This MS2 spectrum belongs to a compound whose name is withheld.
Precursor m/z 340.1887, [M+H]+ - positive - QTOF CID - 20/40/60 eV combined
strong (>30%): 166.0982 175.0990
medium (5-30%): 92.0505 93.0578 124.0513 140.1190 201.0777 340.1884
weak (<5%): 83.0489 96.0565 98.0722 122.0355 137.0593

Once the [M+H]+ adduct is accounted for, M = 340.1887 - 1.0073 = 339.1814 Da.
Elemental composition C17H21N7O (+2.0 ppm, RDBE 11), picked from 34 formulas within 10 ppm.
Going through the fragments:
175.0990 C9H11N4+, loss of C8H11N3O
166.0982 C8H12N3O+, loss of C9H10N4
140.1190 C7H14N3+, loss of C10H8N4O
124.0513 C5H6N3O+, loss of C12H16N4
92.0505 C6H6N+, loss of C11H16N6O
Structural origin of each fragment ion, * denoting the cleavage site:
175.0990 *Nc1ccn(Cc2ccncc2)n1
166.0982 *C(=O)Nc1cc(CCC)nn1C
140.1190 *Nc1cc(CCC)nn1C
92.0505 *Cc1ccncc1
Assigned: 3-(1-methyl-3-propyl-1H-pyrazol-5-yl)-1-{1-[(pyridin-4-yl)methyl]-1H-pyrazol-3-yl}urea / C17H21N7O / CCCc1cc(NC(=O)Nc2ccn(Cc3ccncc3)n2)n(C)n1
